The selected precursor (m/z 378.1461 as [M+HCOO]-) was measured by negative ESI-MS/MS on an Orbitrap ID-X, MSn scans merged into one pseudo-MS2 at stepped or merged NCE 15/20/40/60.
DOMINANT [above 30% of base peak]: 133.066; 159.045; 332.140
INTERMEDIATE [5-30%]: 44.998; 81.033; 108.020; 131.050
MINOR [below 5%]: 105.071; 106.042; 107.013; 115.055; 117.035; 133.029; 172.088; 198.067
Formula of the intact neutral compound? C20H19N3O2. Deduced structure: O=C(Nc1cnn(Cc2ccccc2)c1)C1CCOc2ccccc21.
